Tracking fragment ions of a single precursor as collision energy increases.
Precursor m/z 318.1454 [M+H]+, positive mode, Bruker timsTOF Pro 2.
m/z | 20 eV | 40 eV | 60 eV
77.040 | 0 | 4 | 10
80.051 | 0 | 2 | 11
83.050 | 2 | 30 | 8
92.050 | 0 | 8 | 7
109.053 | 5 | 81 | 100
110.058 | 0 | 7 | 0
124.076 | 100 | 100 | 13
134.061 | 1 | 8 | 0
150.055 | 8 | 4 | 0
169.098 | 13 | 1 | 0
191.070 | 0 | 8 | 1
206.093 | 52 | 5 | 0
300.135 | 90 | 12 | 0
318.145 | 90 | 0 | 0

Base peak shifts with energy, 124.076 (C7H10NO+) first, then 109.053 (C6H7NO+) at the top of the ramp.
{"formula": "C16H19N3O4", "smiles": "COc1ccccc1NC(=O)Cc1noc(C2CCOCC2)n1"}
